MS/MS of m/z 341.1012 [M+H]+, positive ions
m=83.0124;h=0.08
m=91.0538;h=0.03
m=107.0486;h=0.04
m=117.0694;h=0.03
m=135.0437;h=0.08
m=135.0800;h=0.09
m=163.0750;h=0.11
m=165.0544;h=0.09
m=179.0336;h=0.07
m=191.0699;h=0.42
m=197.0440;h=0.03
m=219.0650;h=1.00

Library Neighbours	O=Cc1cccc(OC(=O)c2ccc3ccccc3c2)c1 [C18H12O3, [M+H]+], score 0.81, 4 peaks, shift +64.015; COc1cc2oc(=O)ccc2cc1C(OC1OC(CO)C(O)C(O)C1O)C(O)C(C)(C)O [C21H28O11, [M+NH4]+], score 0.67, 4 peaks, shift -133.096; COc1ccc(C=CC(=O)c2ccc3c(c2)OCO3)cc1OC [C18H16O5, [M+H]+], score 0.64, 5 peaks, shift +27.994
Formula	C19H16O6
Diagnostic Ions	135.0437 = methylenedioxybenzyl or methoxybenzoyl; 107.0486 = hydroxybenzyl; 91.0538 = benzyl/tropylium
Class	Phenylpropanoids and polyketides / Homoisoflavonoids
Np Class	Polyketides / Chromanes
Smiles	Cc1c(O)c(C)c2occ(Cc3ccc4c(c3)OCO4)c(=O)c2c1O
Name	Methylophiopogonone A
Reported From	Ophiopogon japonicus
Instrument	Orbitrap ID-X
Collision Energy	NCE 60%
